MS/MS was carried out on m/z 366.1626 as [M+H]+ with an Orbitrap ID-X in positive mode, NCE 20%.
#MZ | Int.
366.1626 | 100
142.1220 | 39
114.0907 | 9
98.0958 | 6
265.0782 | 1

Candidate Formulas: C11H21F2N9OS (-1.3 ppm), C21H23N3OS (-2.4 ppm), C15H22F3N3O4 (-2.5 ppm), C16H26F2NO4P (-3.9 ppm), C10H20FN9O5 (-5.0 ppm); 34 CHNOPSFCl formulas within 5 ppm
Formula: C21H23N3OS
Fragments: 142.1220 C8H16NO+, 114.0907 C6H12NO+, 98.0958 C6H12N+
Class: Organoheterocyclic compounds > Benzothiazines > Phenothiazines
Smiles: N#Cc1ccc2c(c1)N(CCCN1CCC(O)CC1)c1ccccc1S2
Name: periciazine
